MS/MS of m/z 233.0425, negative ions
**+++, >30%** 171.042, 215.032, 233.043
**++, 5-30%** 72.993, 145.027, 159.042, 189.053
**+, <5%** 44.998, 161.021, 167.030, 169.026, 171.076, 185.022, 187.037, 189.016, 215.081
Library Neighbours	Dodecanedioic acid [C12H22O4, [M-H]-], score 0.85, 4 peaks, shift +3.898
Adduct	[M-H]-
Formula	C10H9F3O3
Fragments	215.032 C10H6F3O2-; 171.042 C9H6F3-; 159.042 C8H6F3-; 145.027 C7H4F3-; 72.993 C2HO3-
Smiles	O=C(O)C(O)Cc1cccc(C(F)(F)F)c1
Instrument	Orbitrap ID-X
Collision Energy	NCE 20/30/60 merged
